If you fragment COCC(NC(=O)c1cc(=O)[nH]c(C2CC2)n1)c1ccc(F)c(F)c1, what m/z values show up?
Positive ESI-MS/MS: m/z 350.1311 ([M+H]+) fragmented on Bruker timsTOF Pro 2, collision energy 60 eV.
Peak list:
- 5–30 %: 68.050; 77.039 [C6H5+]; 98.016; 99.023; 101.039; 109.045 [C7H6F+]; 121.045 [C8H6F+]; 123.061; 127.036 [C7H5F2+]; 133.045 [C9H6F+]; 135.056 [C7H7N2O+]; 141.051 [C8H7F2+]; 147.035; 156.039
- > 30 %: 119.030 [C8H4F+]; 139.036 [C8H5F2+]
CCS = 188.3
